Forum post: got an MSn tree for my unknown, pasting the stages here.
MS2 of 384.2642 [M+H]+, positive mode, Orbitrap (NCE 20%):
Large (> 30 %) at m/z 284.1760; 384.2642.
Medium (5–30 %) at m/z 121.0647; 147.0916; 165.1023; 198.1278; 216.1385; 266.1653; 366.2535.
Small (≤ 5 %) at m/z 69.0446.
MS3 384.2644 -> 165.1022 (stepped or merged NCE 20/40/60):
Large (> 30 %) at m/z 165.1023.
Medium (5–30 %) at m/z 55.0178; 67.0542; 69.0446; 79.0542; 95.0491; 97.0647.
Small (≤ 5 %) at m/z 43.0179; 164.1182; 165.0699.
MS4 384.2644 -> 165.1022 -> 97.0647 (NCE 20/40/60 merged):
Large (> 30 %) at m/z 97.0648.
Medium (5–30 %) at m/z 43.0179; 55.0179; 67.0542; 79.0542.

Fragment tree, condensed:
C23H34N3O2+ -(C14H21NO)-> C9H13N2O+ -(C3H4N2)-> C6H9O+
1. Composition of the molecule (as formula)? C23H33N3O2
2. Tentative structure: OC1CC(Cn2cccn2)CC1NCc1ccccc1COC1CCCCC1
